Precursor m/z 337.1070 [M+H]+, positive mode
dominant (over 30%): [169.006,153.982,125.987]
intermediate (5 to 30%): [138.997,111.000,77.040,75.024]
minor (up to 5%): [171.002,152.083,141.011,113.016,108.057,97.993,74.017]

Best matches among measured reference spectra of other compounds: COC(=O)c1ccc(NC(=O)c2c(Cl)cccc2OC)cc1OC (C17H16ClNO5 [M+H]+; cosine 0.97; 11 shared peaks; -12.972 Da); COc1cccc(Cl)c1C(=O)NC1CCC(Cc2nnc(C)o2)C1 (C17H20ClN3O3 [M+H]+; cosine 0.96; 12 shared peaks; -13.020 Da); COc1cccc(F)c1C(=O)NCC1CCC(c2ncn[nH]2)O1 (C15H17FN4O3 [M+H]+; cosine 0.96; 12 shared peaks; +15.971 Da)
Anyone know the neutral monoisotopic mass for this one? 336.0989
Best-fit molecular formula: C15H17ClN4O3
m/z 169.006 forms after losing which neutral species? C7H12N4O
Which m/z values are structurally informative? 77.040 = phenyl
Predicted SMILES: COc1cccc(Cl)c1C(=O)NCC1CCC(c2ncn[nH]2)O1
Which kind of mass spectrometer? Bruker timsTOF Pro 2
Collision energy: 60 eV
CCS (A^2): 175.6
